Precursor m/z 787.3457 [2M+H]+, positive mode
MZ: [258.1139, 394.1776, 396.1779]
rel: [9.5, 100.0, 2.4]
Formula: C22H23N3O4
Groups: amide; benzene ring
Smiles: CCN(CCC(=O)Nc1ccc(C(N)=O)cc1)C(=O)C1=Cc2ccccc2OC1
Instrument: Bruker timsTOF Pro 2
Collision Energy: 20 eV
Ccs: 270.7
